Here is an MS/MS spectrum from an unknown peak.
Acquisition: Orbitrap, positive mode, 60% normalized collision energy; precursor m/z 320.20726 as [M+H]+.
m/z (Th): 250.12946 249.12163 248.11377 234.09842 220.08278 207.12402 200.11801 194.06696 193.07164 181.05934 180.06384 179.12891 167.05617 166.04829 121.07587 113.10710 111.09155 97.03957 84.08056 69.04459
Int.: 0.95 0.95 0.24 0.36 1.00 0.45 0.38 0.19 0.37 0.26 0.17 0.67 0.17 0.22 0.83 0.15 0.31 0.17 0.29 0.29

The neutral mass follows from [M+H]+ as 320.20726 - 1.0073 = 319.2000 Da.
5 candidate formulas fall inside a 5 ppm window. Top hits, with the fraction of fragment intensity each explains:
C11H26ClN9 0.0 ppm, 43%
C16H33NOS2 -1.2 ppm, 67%
C11H25F4N5O +1.4 ppm, 5%
C15H29NO6 +1.6 ppm, 3%
C16H25N5O2 -2.6 ppm, 100%
Annotation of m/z 179.12891 as C9H15N4+ requires C16H25N5O2; C16H33NOS2 cannot supply it.
We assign C16H25N5O2, which fits the MS/MS peaks best (-2.6 ppm; RDBE = 7).
Working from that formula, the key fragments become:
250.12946 C11H16N5O2+, loss of C5H10
249.12163 C11H15N5O2+, loss of C5H11
234.09842 C10H12N5O2+, loss of C6H14
220.08278 C9H10N5O2+, loss of C7H16
207.12402 C10H15N4O+, loss of C6H11NO
193.07164 C8H9N4O2+, loss of C8H17N
181.05934 C6H7N5O2+, loss of C10H19
179.12891 C9H15N4+, loss of C7H11NO2
84.08056 C5H10N+, loss of C11H16N4O2; tetrahydropyridinium (piperidine type)
Which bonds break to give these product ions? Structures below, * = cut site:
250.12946 *n1c(N2CCCCC2)nc2c1c(=O)[nH]c(=O)n2C
249.12163 *n1c(N2CCCCC2)nc2c1c(=O)[nH]c(=O)n2C
234.09842 *n1c(N2CCCCC2)nc2c1c(=O)[nH]c(=O)n2*
193.07164 *CCn1c(*)nc2c1c(=O)[nH]c(=O)n2C
Formula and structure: C16H25N5O2; n1c(N2CCCCC2)n(CCCCC)c2c(=O)[nH]c(=O)n(C)c12
